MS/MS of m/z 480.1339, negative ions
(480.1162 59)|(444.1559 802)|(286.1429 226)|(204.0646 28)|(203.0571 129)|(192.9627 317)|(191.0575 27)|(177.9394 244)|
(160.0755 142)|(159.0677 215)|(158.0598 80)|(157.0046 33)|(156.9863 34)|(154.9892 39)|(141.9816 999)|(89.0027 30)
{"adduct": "[M+Cl]-", "candidate_formulas": "C19H28ClF4NO4 (+0.4 ppm), C19H29Cl2N5O3 (-0.6 ppm), C24H29FNO2PS (+1.0 ppm), C24H28ClNO5 (-2.5 ppm); 97 CHNOPSFCl formulas within 5 ppm", "formula": "C24H28ClNO5", "smiles": "COc1cc(C2C(C(=O)OC3CCCCC3)=C(C)NC3=C2C(=O)CCC3)cc(Cl)c1O", "instrument": "Orbitrap ID-X", "collision_energy": "merged NCE 15/20/60"}
